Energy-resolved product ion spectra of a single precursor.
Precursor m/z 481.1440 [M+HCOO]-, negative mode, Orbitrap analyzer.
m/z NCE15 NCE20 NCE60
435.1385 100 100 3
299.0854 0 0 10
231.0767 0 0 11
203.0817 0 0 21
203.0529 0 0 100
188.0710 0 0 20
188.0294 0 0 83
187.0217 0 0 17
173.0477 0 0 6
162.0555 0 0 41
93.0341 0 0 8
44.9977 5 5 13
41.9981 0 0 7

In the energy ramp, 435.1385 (C24H23N2O4S-) starts as the base peak and 203.0529 (C12H11OS-) ends as it.
fragments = 435.1385 C24H23N2O4S-, 299.0854 C16H15N2O2S-, 231.0767 C12H11N2O3-, 203.0817 C11H11N2O2-, 203.0529 C12H11OS-, 188.0710 C11H10NO2-, 188.0294 C11H8OS-, 187.0217 C11H7OS-
formula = C24H24N2O4S
smiles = COc1ccc(-c2cc(C(=O)N3CCN(C(=O)c4cccc(O)c4)CC3)sc2C)cc1
